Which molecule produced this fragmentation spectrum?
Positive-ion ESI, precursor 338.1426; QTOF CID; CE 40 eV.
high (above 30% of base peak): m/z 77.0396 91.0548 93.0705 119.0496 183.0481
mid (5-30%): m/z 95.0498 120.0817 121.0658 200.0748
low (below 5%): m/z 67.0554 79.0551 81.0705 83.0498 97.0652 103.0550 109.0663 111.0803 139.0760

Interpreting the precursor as [M+H]+ gives M = 338.1426 - 1.0073, i.e. 337.1353 Da.
The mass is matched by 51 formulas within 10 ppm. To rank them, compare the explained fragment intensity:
C15H17F2N5O2 +0.9 ppm, 100%
C17H23NO4S +1.6 ppm, 100%
C18H16FN5O +4.3 ppm, 100%
Explained-intensity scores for C17H23NO4S and C15H17F2N5O2 are indistinguishable; the molecular formula is C17H23NO4S (+1.6 ppm, RDBE 7).
Here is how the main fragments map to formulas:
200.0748 C9H14NO2S+, loss of C8H10O2
183.0481 C9H11O2S+, loss of C8H13NO2
121.0658 C8H9O+, loss of C9H15NO3S
119.0496 C8H7O+, loss of C9H17NO3S
93.0705 C7H9+, loss of C10H15NO4S
91.0548 C7H7+, loss of C10H17NO4S; benzyl/tropylium
77.0396 C6H5+, loss of C11H19NO4S; phenyl
Product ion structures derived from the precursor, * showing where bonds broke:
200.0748 *NCc1ccccc1CS(C)(=O)=O
183.0481 *Cc1ccccc1CS(C)(=O)=O
77.0396 *c1ccccc1*
Answer: N-{[2-(methanesulfonylmethyl)phenyl]methyl}-6-oxaspiro[2.5]octane-1-carboxamide; C17H23NO4S; CS(=O)(=O)Cc1ccccc1CNC(=O)C1CC12CCOCC2
